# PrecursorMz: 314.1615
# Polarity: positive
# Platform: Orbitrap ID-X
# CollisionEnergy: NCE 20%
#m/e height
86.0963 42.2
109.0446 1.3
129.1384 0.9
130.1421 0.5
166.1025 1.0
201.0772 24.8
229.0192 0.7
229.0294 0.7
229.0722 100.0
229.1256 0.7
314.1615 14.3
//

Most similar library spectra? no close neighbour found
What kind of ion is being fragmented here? [M+H]+
Formula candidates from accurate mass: C16H19N5O2 (+1.1 ppm), C10H25Cl2N7 (-2.0 ppm), C13H20FN5O3 (-2.5 ppm), C11H20ClN9 (+3.8 ppm), C15H24ClN3O2 (-4.7 ppm); 12 CHNOPSFCl formulas within 5 ppm
Formula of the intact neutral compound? C16H19N5O2
Note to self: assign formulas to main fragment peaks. 229.0722 C11H9N4O2+; 201.0772 C10H9N4O+; 86.0963 C5H12N+
What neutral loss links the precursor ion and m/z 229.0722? C5H11N
Groups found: amide; pyrrolidine; pyrimidine
Assigned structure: Cc1nc(-c2ncccn2)[nH]c(=O)c1CC(=O)N1CCC(C)C1
